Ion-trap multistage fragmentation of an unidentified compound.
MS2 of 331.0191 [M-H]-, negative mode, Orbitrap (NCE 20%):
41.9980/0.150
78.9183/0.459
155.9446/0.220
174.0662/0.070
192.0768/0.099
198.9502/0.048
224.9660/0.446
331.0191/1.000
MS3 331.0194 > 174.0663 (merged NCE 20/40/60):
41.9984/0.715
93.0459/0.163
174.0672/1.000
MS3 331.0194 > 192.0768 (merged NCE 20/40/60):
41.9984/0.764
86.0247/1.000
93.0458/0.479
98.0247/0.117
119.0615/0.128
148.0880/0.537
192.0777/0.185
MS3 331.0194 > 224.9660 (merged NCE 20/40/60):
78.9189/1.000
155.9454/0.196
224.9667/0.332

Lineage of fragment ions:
C14H12BrN4O- -(C5H4BrN)-> C9H8N3O-
C14H12BrN4O- -(C6H6N2)-> C8H6BrN2O-
Formula: C14H13BrN4O
Smiles: O=C(NC1CN(c2ccccn2)C1)c1cncc(Br)c1
